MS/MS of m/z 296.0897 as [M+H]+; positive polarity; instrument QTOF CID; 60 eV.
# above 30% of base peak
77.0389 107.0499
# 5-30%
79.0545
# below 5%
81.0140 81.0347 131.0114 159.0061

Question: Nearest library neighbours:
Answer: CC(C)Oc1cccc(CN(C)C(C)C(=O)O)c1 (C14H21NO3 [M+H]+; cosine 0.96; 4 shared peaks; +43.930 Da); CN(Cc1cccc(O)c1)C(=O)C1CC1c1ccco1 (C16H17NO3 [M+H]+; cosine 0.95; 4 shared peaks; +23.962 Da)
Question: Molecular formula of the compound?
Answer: C15H12F3NO2
Question: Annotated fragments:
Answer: 131.0114 C6H2F3+, 79.0545 C6H7+, 77.0389 C6H5+
Question: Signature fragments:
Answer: 77.0389 = phenyl
Question: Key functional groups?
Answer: amide; phenol; benzene ring; aryl fluoride
Question: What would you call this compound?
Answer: 2,3,4-trifluoro-N-[(3-hydroxyphenyl)methyl]-N-methylbenzamide
Question: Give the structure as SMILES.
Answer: CN(Cc1cccc(O)c1)C(=O)c1ccc(F)c(F)c1F
